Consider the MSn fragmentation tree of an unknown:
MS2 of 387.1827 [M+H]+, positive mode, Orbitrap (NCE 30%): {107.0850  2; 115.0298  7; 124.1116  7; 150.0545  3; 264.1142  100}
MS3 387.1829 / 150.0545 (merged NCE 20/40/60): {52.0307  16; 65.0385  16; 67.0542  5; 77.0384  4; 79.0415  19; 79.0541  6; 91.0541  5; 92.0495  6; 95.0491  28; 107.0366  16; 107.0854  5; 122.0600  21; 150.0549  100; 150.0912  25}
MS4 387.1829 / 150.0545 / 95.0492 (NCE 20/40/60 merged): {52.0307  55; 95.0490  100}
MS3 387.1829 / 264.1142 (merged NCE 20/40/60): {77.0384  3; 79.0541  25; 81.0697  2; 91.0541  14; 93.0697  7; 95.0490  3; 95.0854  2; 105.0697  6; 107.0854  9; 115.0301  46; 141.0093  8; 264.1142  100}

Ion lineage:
C20H24FN4O3+, minus C12H16FN3O gives C8H8NO2+, minus C2HNO gives C6H7O+
C20H24FN4O3+, minus C7H9NO gives C13H15FN3O2+
Question: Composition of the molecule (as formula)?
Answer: C20H23FN4O3
Question: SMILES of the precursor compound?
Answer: COc1cccc(NC(=O)N2CC3CCCC3(COc3ncc(F)cn3)C2)c1
